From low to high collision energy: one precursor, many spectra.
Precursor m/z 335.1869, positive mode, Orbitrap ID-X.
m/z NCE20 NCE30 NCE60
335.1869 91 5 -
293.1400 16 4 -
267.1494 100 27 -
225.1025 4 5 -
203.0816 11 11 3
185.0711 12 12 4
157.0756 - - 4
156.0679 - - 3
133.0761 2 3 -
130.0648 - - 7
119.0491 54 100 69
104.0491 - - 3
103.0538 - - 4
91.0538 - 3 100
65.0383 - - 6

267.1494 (C17H19N2O+) rules the low-energy spectrum, and 91.0538 (C7H7+) rules the high-energy one.
{"adduct": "[M+H]+", "formula": "C20H22N4O", "smiles": "CC(C)N(Cc1ccccn1)C(=O)c1cccc(Cn2ccnc2)c1"}
